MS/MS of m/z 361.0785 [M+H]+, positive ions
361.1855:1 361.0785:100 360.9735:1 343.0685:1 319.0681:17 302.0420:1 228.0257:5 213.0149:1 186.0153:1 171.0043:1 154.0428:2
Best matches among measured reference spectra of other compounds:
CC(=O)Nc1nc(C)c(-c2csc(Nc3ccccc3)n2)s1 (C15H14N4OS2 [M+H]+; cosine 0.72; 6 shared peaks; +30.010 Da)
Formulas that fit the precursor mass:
C16H16N4O2S2 (-0.7 ppm), C8H17F4N2O7P (+0.8 ppm), C16H22ClO3PS (-1.0 ppm); 70 CHNOPSFCl formulas within 5 ppm
Provide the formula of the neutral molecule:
C16H16N4O2S2
Tentative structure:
COc1ccccc1Nc1nc(-c2sc(NC(C)=O)nc2C)cs1
Which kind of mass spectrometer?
Orbitrap ID-X
Which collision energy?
20% (normalized)
